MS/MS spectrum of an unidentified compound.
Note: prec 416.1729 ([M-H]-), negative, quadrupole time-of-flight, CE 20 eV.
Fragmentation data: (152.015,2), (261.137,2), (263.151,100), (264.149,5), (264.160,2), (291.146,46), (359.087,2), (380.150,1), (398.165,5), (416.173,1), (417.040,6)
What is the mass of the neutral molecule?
417.1812
Annotated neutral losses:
H2O (water) to 398.165
Top-ranked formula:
C20H24FN5O4
How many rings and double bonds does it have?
11
Detected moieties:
amide, tertiary amine, nitro, benzene ring, piperidine, morpholine, pyrazole
Can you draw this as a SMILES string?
O=C(c1c[nH]nc1C1CCCN(Cc2c(F)cccc2[N+](=O)[O-])C1)N1CCOCC1
